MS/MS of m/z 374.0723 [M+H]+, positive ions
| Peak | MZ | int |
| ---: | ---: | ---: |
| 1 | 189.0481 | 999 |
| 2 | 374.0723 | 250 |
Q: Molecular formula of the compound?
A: C18H16ClN3O2S
Q: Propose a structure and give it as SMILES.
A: COc1cc(Cl)cc(C(=O)NCCc2nc(-c3ccccn3)cs2)c1
Q: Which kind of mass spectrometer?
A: Orbitrap ID-X
Q: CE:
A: 20% (normalized)
